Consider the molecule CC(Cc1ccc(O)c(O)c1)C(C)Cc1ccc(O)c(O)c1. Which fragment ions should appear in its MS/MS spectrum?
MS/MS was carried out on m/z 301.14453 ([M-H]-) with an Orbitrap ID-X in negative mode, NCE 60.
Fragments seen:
108.02137 (205), 109.02915 (160), 122.03698 (999), 123.04484 (96), 135.04492 (73), 137.02460 (29), 149.06025 (47)
